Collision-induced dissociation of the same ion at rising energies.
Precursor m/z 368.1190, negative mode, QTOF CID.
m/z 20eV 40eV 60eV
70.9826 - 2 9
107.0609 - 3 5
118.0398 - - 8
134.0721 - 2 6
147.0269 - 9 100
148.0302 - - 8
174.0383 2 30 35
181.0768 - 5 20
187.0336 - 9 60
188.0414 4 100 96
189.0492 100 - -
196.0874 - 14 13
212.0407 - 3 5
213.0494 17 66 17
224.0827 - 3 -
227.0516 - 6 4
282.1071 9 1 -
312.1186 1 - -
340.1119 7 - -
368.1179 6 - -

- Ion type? [M-H]-
- Assign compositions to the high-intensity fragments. 189.0492 C10H9N2S-, 188.0414 C10H8N2S-, 187.0336 C10H7N2S-, 174.0383 C10H8NS-
- Provide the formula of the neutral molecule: C18H19N5O2S
- Proposed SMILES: Cc1ccc(-c2csc(NC(=O)c3cn(CC4(C)COC4)nn3)n2)cc1
- Give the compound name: 1-[(3-methyloxetan-3-yl)methyl]-N-[4-(4-methylphenyl)-1,3-thiazol-2-yl]-1H-1,2,3-triazole-4-carboxamide
